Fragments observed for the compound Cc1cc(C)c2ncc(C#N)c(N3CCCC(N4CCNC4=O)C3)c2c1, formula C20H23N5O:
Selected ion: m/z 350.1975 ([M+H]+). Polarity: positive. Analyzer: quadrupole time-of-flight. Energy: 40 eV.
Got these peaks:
264.150	100	C17H18N3+
210.103	76	C13H12N3+
249.126	46
153.103	34	C8H13N2O+
99.056	31	C4H7N2O+
198.103	24	C12H12N3+
195.079	19
236.118	19	C15H14N3+
87.055	16	C3H7N2O+
350.197	15	C20H24N5O+
237.129	14
247.123	9	C17H15N2+
248.121	9	C16H14N3+
125.071	7	C6H9N2O+
222.108	7
183.091	5	C12H11N2+
